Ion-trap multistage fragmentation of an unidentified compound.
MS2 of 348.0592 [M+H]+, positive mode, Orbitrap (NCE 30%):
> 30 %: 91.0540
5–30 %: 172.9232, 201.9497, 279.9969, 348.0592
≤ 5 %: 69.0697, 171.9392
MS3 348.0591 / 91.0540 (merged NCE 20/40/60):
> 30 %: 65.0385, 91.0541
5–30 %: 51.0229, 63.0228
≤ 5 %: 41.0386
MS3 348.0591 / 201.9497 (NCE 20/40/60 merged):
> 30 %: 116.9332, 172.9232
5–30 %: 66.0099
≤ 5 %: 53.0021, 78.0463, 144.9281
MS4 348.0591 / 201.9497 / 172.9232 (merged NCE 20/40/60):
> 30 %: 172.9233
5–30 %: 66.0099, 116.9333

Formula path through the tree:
C17H19BrNO2+, minus C10H12BrNO2 gives C7H7+
C17H19BrNO2+, minus C11H14 gives C6H5BrNO2+, minus CH3N gives C5H2BrO2+
{"formula": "C17H18BrNO2", "smiles": "N(Cc1ccccc1)(CC1CCC1)C(=O)c1ccc(Br)o1"}
